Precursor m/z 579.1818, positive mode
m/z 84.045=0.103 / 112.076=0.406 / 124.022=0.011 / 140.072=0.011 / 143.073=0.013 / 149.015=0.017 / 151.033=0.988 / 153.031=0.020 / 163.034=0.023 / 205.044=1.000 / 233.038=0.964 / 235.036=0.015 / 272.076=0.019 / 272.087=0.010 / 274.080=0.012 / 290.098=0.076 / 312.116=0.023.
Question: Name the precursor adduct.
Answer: [2M+H]+
Question: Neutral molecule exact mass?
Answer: 289.0885
Question: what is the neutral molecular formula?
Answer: C14H15N3O2S
Question: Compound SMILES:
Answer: CCN1CC(C(=O)Nc2ccc3scnc3c2)CC1=O
Question: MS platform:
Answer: Bruker timsTOF Pro 2
Question: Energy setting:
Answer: 60 eV
Question: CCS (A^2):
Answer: 228.8
